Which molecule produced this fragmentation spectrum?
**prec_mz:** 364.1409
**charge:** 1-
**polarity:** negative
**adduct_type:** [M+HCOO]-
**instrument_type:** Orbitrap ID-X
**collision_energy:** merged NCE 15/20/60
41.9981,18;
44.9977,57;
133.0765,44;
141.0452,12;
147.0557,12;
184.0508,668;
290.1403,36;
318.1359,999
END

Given [M+HCOO]-, one obtains M = 364.1409 - 44.9982 = 319.1427 Da.
17 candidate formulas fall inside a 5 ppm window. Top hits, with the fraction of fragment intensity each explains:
C18H17N5O -1.9 ppm, 100%
C10H19ClFN9 -2.8 ppm, 63%
C15H26FNOS2 -4.0 ppm, 61%
Looks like C18H17N5O is the answer: fragments fit, -1.9 ppm, RDBE 13.
With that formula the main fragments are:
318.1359 C18H16N5O-, loss of formic acid from the adduct (CH2O2)
290.1403 C17H16N5-, loss of C2H2O3
184.0508 C10H6N3O-, loss of C9H12N2O2
133.0765 C8H9N2-, loss of C11H9N3O3
Substructures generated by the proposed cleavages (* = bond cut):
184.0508 *C(=O)Nc1cccc(-c2ccn[nH]2)c1
133.0765 *c1ncnc2c1CCCC2
These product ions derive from O=C(Nc1cccc(-c2ccn[nH]2)c1)c1ncnc2c1CCCC2, molecular formula C18H17N5O.
